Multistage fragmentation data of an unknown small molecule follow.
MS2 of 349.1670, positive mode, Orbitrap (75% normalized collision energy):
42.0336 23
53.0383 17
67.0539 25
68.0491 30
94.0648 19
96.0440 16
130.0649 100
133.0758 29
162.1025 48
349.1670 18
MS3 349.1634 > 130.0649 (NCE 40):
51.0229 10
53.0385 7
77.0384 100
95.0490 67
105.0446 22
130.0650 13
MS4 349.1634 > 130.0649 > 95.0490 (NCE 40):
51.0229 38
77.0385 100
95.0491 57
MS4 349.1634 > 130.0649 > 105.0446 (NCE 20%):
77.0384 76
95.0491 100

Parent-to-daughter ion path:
C20H21N4O2+ -(C11H13N3O2)-> C9H8N+
adduct: [M+H]+
formula: C20H20N4O2
smiles: Cc1cc(N2CC3C(=O)N(c4ccccc4)C(=O)C3C2)nc(C2CC2)n1
